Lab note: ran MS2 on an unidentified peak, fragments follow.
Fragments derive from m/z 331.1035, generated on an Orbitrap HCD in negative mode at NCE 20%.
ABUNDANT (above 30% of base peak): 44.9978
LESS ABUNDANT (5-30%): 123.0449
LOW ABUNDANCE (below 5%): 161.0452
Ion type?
[M+HCOO]-
Mass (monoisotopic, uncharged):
286.1053
For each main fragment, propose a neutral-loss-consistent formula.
123.0449 C7H7O2-; 44.9978 CHO2-
Molecular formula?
C13H18O7
Which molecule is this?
Gastrodin
Give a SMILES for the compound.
OCc1ccc(OC2OC(CO)C(O)C(O)C2O)cc1
Producer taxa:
Gastrodia elata, Gymnadenia conopsea, Anoectochilus formosanus, Anoectochilus koshunensis
